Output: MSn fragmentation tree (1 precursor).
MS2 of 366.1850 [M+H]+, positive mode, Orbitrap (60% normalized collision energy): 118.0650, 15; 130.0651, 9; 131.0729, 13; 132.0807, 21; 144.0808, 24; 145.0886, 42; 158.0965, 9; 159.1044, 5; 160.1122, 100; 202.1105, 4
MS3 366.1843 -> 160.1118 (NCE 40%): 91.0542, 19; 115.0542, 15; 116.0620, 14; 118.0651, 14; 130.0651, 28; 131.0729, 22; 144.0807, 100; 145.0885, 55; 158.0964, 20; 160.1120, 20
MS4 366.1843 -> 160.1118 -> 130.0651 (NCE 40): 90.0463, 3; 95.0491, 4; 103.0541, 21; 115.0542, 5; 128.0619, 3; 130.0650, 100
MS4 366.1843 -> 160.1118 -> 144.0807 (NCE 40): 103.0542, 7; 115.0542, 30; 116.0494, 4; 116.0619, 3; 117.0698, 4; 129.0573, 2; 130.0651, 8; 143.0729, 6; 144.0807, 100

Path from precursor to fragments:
C18H28N3O3S+ -(C7H14N2O3S)-> C11H14N+ -(C2H6)-> C9H8N+
C18H28N3O3S+ -(C7H14N2O3S)-> C11H14N+ -(CH4)-> C10H10N+
{"formula": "C18H27N3O3S", "smiles": "CN(C)c1ccc(C2(C(=O)NCCN3CCS(=O)(=O)CC3)CC2)cc1"}
